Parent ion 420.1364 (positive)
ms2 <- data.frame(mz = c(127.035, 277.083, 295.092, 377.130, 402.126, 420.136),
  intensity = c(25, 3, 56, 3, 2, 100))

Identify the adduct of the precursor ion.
[M+H]+
Which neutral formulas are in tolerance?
C20H19F2N3O5 (-0.4 ppm), C19H25F3NO2PS (-1.1 ppm), C17H26ClN3O5S (+2.3 ppm); 96 CHNOPSFCl formulas within 5 ppm
What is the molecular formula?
C20H19F2N3O5
Parent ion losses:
CHNO (isocyanic acid) to 377.130
Structure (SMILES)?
CC1CCOC2Cn3cc(C(=O)NCc4ccc(F)cc4F)c(=O)c(O)c3C(=O)N12
What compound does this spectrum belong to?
Dolutegravir
Instrument:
Orbitrap ID-X
CE:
NCE 20
